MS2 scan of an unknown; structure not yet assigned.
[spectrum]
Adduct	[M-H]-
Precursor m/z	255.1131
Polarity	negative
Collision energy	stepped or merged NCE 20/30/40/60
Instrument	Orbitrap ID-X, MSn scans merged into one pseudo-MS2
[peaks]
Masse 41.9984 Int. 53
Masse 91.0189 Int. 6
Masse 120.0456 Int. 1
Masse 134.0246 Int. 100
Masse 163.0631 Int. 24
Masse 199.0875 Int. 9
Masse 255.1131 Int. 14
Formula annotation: C15H16N2O2
Q: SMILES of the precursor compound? n1cccc(COc2cccc(NC(=O)CC)c2)c1
